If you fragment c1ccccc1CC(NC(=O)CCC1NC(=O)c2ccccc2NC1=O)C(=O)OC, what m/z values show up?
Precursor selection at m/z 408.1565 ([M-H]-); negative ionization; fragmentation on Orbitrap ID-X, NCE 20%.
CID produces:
• 41.9980 → 3 [CNO-]
• 132.0445 → 4 [C8H6NO-]
• 144.0444 → 5 [C9H6NO-]
• 148.0393 → 35 [C8H6NO2-]
• 162.0548 → 4 [C9H8NO2-]
• 175.0500 → 100 [C9H7N2O2-]
• 187.0500 → 5 [C10H7N2O2-]
• 188.0703 → 9 [C11H10NO2-]
• 228.0762 → 3 [C12H10N3O2-]
• 249.1016 → 5
• 261.1016 → 6
• 289.1328 → 7 [C19H17N2O-]
• 332.1384 → 17 [C20H18N3O2-]
• 333.1225 → 8 [C20H17N2O3-]
• 376.1281 → 7 [C21H18N3O4-]
• 408.1545 → 24 [C22H22N3O5-]
